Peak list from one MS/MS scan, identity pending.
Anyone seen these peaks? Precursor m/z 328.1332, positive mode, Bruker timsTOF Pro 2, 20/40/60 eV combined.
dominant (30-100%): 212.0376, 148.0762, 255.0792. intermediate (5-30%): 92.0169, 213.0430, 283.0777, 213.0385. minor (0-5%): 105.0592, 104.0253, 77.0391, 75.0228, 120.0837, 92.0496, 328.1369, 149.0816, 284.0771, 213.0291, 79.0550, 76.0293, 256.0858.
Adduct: [M+H]+
Neutral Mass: 327.1253
Precursor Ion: C14H22N3O4S+
Fragments: 255.0792 C11H15N2O3S+, 212.0376 C9H10NO3S+, 148.0762 C9H10NO+, 92.0169 C2H6NOS+
Diagnostic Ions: 77.0391 = phenyl
Formula: C14H21N3O4S
Rdbe: 6
Groups: amide; sulfonamide; benzene ring
Smiles: N(CC)C(=O)C(C)NC(=O)c1ccc(S(=O)(=O)N(C)C)cc1
